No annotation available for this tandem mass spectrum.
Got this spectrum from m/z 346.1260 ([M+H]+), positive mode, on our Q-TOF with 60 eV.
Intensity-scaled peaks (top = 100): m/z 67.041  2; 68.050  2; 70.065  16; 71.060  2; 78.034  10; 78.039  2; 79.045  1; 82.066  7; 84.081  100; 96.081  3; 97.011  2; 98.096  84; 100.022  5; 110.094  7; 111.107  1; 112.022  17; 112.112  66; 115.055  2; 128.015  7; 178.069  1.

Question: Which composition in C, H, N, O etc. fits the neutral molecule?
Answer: C14H23N3O3S2
Question: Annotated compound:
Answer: N-[(5-{[(1-ethylpyrrolidin-2-yl)methyl]sulfamoyl}thiophen-2-yl)methyl]acetamide
Question: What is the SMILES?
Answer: CCN1CCCC1CNS(=O)(=O)c1ccc(CNC(C)=O)s1
